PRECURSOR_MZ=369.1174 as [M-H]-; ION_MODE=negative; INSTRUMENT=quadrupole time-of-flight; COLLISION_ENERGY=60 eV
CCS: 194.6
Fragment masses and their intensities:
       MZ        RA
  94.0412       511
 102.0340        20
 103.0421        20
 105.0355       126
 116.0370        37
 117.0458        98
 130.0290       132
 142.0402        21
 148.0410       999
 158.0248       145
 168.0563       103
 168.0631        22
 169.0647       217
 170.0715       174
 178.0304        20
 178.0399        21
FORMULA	C19H16F2N4O2
SMILES	Cc1ccc(NC(=O)c2cccc(Nc3ncccn3)c2)cc1OC(F)F
